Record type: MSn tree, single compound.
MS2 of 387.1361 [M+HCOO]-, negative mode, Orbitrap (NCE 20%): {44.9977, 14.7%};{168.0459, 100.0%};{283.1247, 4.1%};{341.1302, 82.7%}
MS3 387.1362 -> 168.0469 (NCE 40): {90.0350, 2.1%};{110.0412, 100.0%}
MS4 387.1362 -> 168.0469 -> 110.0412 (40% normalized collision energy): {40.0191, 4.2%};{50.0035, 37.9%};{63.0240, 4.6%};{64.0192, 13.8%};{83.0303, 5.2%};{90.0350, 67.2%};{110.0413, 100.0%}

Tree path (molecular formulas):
C20H20FN2O5- -(C12H13NO3)-> C8H7FNO2- -(C2H2O2)-> C6H5FN-
What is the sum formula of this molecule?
C19H19FN2O3
So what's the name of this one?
rac-2-(4-fluorophenoxy)-N-[(2R,3S)-6-oxo-2-phenylpiperidin-3-yl]acetamide
Give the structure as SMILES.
O=C(COc1ccc(F)cc1)NC1CCC(=O)NC1c1ccccc1
